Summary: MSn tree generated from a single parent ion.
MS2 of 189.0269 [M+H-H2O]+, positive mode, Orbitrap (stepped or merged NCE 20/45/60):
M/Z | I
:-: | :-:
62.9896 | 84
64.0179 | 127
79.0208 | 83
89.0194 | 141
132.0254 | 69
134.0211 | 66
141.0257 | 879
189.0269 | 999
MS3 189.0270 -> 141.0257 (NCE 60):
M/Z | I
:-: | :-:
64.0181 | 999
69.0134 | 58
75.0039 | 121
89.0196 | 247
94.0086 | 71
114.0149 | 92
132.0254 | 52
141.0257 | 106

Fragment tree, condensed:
C7H4F3N2O+ -(CHFO)-> C6H3F2N2+
Molecular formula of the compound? C7H5F3N2O2. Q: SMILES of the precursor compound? Nc1nccc(C(F)(F)F)c1C(=O)O. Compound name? 2-AMINO-4-(TRIFLUOROMETHYL)NICOTINIC ACID.
